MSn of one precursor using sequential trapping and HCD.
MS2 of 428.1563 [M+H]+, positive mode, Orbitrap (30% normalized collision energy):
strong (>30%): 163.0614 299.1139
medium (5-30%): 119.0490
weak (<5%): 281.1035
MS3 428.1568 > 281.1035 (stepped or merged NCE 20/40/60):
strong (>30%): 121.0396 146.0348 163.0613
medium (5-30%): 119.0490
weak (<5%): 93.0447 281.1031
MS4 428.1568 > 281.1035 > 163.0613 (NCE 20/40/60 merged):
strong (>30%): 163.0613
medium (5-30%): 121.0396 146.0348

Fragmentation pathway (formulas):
C20H22N5O6+ -(C5H9NO4)-> C15H13N4O2+ -(C8H6O)-> C7H7N4O+
- Best-fit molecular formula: C20H21N5O6
- What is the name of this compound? Pemetrexed (disodium hemipenta
- Can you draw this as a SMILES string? c1cc(CCC2=CN=C3NC(N)=NC(=O)C23)ccc1C(=O)NC(CCC(=O)O)C(=O)O
